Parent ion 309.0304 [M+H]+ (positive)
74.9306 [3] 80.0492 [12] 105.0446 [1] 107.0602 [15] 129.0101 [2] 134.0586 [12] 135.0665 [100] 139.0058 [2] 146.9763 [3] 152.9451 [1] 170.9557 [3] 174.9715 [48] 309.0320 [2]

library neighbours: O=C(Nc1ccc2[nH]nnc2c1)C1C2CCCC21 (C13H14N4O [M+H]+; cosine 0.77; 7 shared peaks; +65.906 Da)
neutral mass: 308.0232
candidate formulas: C13H10Cl2N4O (-0.1 ppm), C8H9FN4O6S (+1.4 ppm), C6H11F3N4O3S2 (+2.1 ppm), C10H6FN6O3P (+2.7 ppm), C9H5FN8O2S (-2.9 ppm); 43 CHNOPSFCl formulas within 5 ppm
formula: C13H10Cl2N4O
groups: phenol, aniline nitrogen, benzene ring, aryl chloride
smiles: Oc1c(Cl)cc(Cl)cc1CNc1ccc2n[nH]nc2c1
instrument: Orbitrap ID-X
collision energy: NCE 45
